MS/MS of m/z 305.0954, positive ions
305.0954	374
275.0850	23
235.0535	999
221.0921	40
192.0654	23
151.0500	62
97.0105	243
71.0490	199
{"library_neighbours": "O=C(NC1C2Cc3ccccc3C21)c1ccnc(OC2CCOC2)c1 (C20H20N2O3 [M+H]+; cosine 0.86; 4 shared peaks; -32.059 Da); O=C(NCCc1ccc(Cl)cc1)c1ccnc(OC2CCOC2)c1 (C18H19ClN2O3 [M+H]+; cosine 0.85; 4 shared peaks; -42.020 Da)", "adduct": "[M+H]+", "neutral_mass": "304.0882", "formula": "C15H16N2O3S", "fragments": "235.0535 C11H11N2O2S+, 221.0921 C11H13N2O3+, 151.0500 C7H7N2O2+, 97.0105 C5H5S+, 71.0490 C4H7O+", "smiles": "O=C(NCc1cccs1)c1ccnc(OC2CCOC2)c1", "instrument": "Orbitrap ID-X", "collision_energy": "NCE 20"}
